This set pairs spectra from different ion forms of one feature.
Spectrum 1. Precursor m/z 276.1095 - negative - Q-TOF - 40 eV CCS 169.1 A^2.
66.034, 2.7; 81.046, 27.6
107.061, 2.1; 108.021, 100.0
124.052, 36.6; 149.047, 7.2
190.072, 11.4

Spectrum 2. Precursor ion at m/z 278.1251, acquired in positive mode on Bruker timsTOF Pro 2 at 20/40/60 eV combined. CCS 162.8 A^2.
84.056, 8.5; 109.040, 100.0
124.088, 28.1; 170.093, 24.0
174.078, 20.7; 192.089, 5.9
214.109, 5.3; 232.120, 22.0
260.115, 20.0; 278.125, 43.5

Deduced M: 277.1168 from 276.1095 as [M-H]-; 277.1178 from 278.1251 as [M+H]+.
1. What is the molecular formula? C12H15N5O3
2. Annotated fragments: from the [M-H]- precursor, 190.072 C8H8N5O-, 124.052 C5H6N3O-, 108.021 C4H2N3O-, 81.046 C4H5N2-
3. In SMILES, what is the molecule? C(=O)(Nc1ccn(C(C)(C)C(=O)O)n1)c1cc(C)[nH]n1
